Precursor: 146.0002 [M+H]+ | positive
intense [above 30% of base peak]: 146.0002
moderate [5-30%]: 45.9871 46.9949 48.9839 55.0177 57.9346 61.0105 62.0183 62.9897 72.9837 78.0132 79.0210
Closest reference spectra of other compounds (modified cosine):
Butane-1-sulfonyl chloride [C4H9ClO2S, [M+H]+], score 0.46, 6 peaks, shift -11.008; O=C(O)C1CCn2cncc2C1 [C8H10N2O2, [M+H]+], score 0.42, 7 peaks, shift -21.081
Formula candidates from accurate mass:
C4H4NO3P (+0.3 ppm), C5H4ClNO2 (-0.9 ppm)
Neutral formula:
C5H4ClNO2
What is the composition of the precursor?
C5H5ClNO2+
Which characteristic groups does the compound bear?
pyridine, aryl chloride
Best-matching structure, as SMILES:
O=c1cc(O)c(Cl)c[nH]1
Name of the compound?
Gimeracil
Which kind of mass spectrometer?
Orbitrap ID-X
Which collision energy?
stepped or merged NCE 20/60
